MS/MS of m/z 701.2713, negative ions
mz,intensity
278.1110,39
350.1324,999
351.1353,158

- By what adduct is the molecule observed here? [2M-H]-
- Top-ranked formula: C17H19F2N3O3
- Propose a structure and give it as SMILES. Cc1nn(C)c(C)c1C(=O)N(CCC(=O)O)Cc1ccc(F)c(F)c1
- MS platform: Bruker timsTOF Pro 2
- Which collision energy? 20 eV
- CCS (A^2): 267.5
